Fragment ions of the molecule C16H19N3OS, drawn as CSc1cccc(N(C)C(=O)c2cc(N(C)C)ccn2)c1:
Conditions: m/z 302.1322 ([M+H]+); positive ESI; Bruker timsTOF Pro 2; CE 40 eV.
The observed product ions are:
#1 121.0764: I = 100
#2 106.0528: I = 7
#3 94.0651: I = 6
#4 93.0574: I = 3
#5 92.0495: I = 3
#6 79.0416: I = 3
#7 81.0573: I = 3
#8 80.0491: I = 3
CCS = 167.4
